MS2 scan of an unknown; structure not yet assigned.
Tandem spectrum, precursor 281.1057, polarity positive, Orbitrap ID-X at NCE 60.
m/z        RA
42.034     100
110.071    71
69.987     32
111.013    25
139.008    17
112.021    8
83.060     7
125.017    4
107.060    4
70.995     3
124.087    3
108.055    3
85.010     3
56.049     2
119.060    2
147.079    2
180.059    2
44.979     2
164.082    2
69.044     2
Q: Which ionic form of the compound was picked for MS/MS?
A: [M+H]+
Q: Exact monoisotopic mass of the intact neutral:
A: 280.0994
Q: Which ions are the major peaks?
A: 111.013 C5H5NS+, 110.071 C5H8N3+, 42.034 C2H4N+
Q: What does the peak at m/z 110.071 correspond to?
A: C5H8N3+
Q: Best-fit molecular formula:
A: C12H16N4O2S
Q: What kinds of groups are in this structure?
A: amide, methoxy, pyrazole, thiazole
Q: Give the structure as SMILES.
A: COCc1nc(C)c(C(=O)N(C)c2cnn(C)c2)s1
